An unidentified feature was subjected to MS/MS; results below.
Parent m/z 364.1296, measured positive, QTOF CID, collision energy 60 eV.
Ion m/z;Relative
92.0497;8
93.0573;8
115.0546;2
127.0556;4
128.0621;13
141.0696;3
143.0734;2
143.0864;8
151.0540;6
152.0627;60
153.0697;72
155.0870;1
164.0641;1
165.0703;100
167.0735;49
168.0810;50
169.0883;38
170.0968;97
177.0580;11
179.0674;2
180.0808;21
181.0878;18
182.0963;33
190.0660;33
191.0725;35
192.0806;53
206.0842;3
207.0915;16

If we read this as [M+H]+, the neutral should be 364.1296 - 1.0073 = 363.1223 Da.
Elemental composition C20H17N3O4 (+1.1 ppm, RDBE 14), picked from 98 formulas within 10 ppm.
My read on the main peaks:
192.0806 C14H10N+, loss of C6H8N2O4
190.0660 C14H8N+, loss of C6H10N2O4
182.0963 C13H12N+, loss of C7H6N2O4
170.0968 C12H12N+, loss of C8H6N2O4
169.0883 C12H11N+, loss of C8H7N2O4
168.0810 C12H10N+, loss of C8H8N2O4
167.0735 C12H9N+, loss of C8H9N2O4
153.0697 C12H9+, loss of C8H9N3O4
152.0627 C12H8+, loss of C8H10N3O4
Conclusion: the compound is O=C(CN1C(=O)C(=O)N(C2CC2)C1=O)Nc1ccccc1-c1ccccc1, formula C20H17N3O4.
